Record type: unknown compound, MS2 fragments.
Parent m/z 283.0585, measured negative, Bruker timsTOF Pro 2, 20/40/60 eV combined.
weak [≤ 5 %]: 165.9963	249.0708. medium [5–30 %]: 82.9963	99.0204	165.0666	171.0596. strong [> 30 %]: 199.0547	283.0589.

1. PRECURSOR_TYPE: [M-H]-
2. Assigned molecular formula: C12H16N2O2S2
3. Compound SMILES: O=C(CNC(=O)c1cccs1)NCC1CCCS1
